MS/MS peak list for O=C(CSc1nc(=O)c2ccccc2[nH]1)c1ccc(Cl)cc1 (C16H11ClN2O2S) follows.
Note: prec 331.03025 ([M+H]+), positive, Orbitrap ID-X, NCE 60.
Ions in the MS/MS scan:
```text
(89.03821, 4) <C7H5+>
(90.03352, 3)
(117.04442, 4) <C7H5N2+>
(120.04406, 4)
(125.01494, 100) <C7H6Cl+>
(129.00990, 5)
(132.04418, 2)
(138.99422, 50) <C7H4ClO+>
(139.00562, 11)
(145.03938, 23) <C8H5N2O+>
(147.05505, 2) <C8H7N2O+>
(150.01076, 9)
(162.00069, 4) <C8H4NOS+>
(313.02034, 3) <C16H10ClN2OS+>
```
